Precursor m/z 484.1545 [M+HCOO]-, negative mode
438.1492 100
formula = C23H25N3O4S
groups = lactam, aniline nitrogen, sulfonamide, benzene ring
smiles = CC(C)N1CCCn2cc(S(=O)(=O)Nc3ccc(Oc4ccccc4)cc3)cc2C1=O
name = 1-OXO-N-(4-PHENOXYPHENYL)-2-(PROPAN-2-YL)-1H,2H,3H,4H,5H-PYRROLO[1,2-A][1,4]DIAZEPINE-8-SULFONAMIDE
instrument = Orbitrap ID-X
collision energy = NCE 20%
